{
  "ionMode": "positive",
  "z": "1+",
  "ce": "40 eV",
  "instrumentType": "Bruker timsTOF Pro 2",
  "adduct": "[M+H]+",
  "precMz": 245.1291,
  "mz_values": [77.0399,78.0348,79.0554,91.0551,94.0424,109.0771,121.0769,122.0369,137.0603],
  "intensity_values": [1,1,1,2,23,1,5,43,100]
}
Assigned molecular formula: C14H16N2O2. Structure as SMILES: COc1ccc(CN(C)c2ccccn2)cc1O.
